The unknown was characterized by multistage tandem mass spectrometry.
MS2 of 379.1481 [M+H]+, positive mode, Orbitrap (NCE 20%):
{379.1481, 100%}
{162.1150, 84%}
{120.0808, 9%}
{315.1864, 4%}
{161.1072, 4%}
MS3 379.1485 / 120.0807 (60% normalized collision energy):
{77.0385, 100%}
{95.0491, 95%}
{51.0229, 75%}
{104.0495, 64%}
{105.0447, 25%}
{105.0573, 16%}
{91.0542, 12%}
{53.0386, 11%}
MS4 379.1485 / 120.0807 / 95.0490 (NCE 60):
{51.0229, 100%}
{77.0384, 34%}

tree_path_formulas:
C19H24FN2O3S+, minus C11H14FNO3S gives C8H10N+
Give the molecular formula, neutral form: C19H23FN2O3S. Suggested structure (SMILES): O=S(=O)(CCCOc1ccc(F)cc1)N1CCN(c2ccccc2)CC1.
